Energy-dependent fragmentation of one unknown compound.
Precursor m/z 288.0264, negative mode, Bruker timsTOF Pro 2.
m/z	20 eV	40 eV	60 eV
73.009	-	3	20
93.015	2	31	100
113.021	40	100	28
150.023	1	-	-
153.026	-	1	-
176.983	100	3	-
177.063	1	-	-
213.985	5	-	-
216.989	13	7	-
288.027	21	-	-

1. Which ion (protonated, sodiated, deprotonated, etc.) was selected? [M-H]-
2. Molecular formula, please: C10H9F2N3O3S
3. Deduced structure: CCc1nc(NS(=O)(=O)c2cc(F)ccc2F)no1
